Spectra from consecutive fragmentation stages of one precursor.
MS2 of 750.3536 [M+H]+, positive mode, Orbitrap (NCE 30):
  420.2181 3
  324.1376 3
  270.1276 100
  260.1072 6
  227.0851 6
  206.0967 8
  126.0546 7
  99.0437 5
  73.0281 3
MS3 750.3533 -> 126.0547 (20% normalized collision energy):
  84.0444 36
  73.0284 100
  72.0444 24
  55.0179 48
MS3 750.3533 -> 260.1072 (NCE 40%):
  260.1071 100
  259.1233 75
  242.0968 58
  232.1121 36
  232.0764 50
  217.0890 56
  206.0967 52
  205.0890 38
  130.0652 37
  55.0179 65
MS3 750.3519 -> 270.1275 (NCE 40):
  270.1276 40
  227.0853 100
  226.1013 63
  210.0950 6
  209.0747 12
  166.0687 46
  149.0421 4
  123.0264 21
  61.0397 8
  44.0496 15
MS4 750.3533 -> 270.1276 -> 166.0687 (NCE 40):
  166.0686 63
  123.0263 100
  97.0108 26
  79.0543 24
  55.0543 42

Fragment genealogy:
C39H52N5O8S+ -(C33H44N4O6S)-> C6H8NO2+
C39H52N5O8S+ -(C21H38N4O7S)-> C18H14NO+
- What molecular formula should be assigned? C39H51N5O8S
- Exam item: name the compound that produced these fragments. DBCO-PEG4-Biotin
- Identify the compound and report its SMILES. O=C(CCCCC1SCC2NC(=O)NC21)NCCOCCOCCOCCOCCC(=O)NCCC(=O)N1Cc2ccccc2C#Cc2ccccc21
